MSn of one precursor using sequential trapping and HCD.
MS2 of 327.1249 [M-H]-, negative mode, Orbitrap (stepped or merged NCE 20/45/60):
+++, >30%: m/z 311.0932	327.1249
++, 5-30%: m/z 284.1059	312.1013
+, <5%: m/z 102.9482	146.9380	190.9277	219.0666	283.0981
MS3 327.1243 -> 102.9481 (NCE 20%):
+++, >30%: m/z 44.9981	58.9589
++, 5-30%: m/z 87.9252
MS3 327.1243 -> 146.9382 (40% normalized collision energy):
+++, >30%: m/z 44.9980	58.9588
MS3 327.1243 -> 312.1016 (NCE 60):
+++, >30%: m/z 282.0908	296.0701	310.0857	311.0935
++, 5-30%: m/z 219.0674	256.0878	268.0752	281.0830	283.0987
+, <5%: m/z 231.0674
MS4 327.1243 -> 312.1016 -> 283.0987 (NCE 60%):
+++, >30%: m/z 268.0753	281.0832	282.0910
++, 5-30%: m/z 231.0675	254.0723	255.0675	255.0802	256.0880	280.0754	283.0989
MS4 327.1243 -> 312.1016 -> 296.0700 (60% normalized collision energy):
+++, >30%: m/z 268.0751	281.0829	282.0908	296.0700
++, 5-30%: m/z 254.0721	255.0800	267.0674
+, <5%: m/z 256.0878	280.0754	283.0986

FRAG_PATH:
C20H15N4O- -(CH3)-> C19H12N4O- -(CHO)-> C18H11N4-
C20H15N4O- -(CH3)-> C19H12N4O- -(CH4)-> C18H8N4O-
{"formula": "C20H16N4O", "smiles": "COc1cccc(Nc2cc(C)c(C#N)c3nc4ccccc4n23)c1"}
